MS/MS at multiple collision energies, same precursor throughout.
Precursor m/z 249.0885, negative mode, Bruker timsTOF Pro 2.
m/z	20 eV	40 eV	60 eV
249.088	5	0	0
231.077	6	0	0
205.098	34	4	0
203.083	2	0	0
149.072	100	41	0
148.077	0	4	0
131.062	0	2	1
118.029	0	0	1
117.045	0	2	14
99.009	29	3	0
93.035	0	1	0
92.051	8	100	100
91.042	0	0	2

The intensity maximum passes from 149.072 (C8H9N2O-) at low energy to 92.051 (C6H6N-) at high energy.
Adduct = [M-H]-
Formula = C12H14N2O4
Smiles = O=C(O)CCC(=O)Nc1ccc(C(=O)NC)cc1
